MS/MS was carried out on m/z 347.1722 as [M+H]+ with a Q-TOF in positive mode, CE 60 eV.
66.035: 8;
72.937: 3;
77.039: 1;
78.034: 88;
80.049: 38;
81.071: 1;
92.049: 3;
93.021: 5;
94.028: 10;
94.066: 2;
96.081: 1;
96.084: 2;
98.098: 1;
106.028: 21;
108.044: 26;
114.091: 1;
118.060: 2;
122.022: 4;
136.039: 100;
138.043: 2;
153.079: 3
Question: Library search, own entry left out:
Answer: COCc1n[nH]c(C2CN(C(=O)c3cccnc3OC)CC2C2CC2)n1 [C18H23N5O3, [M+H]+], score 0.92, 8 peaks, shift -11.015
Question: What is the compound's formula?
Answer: C17H22N4O4
Question: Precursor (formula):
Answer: C17H23N4O4+
Question: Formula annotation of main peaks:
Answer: 136.039 C7H6NO2+, 80.049 C5H6N+, 78.034 C5H4N+
Question: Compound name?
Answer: 2-[5-(methoxymethyl)-1,2,4-oxadiazol-3-yl]-1-(2-methoxypyridine-3-carbonyl)azepane
Question: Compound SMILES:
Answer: COCc1nc(C2CCCCCN2C(=O)c2cccnc2OC)no1
